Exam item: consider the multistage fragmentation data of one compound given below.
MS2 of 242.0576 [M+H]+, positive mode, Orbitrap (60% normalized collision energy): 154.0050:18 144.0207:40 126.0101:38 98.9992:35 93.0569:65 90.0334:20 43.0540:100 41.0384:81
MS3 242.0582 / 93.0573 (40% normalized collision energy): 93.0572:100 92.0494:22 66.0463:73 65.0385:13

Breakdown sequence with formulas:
C11H13ClNO3+, minus C5H6ClO3 gives C6H7N+
Determine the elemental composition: C11H12ClNO3. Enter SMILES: c1(Cl)ccc(NC(=O)C(C)C)cc1C(=O)O.
